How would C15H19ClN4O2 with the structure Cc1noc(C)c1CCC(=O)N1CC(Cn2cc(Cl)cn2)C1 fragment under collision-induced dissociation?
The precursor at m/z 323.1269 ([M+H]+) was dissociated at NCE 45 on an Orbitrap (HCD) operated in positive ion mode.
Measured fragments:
173.0477 100
110.0600 94
155.0370 38
115.0057 28
68.0494 25
152.0706 20
70.0650 13
221.1286 12
103.0057 11
141.0214 7
143.0371 7
71.0490 6
